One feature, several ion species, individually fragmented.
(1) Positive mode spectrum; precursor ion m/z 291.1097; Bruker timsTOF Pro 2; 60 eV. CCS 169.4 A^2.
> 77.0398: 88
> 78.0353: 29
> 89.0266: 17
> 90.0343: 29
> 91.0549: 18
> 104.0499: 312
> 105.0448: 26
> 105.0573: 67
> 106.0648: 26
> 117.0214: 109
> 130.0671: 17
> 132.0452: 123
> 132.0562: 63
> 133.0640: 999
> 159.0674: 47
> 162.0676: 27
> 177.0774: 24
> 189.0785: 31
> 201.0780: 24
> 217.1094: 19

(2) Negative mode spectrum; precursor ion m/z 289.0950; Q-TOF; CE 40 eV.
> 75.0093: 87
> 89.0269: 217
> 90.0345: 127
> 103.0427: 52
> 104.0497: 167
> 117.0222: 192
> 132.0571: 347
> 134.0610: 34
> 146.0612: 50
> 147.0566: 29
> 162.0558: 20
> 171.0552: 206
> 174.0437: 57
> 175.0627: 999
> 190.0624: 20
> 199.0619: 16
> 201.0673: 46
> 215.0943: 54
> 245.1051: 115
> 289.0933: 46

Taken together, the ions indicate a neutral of 290.1024 from 291.1097 as [M+H]+, 290.1023 from 289.0950 as [M-H]-.
Q: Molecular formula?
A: C13H14N4O4
Q: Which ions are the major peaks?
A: from the [M-H]- precursor, 245.1051 C12H13N4O2-, 215.0943 C11H11N4O-, 175.0627 C8H7N4O-, 132.0571 C7H6N3-, 75.0093 C2H3O3-
Q: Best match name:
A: rac-(2R,3S)-3-(1-methyl-1H-1,2,3-benzotriazole-5-amido)oxolane-2-carboxylic acid
Q: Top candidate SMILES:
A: Cn1nnc2cc(C(=O)NC3CCOC3C(=O)O)ccc21
